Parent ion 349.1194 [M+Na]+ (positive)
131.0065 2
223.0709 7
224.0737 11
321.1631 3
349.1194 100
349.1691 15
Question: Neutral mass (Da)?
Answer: 326.1300
Question: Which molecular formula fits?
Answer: C15H22N2O4S
Question: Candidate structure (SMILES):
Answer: COc1cccc(S(=O)(=O)NCC(=O)N2CCCCC2C)c1
Question: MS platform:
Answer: Orbitrap ID-X
Question: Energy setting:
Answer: NCE 20
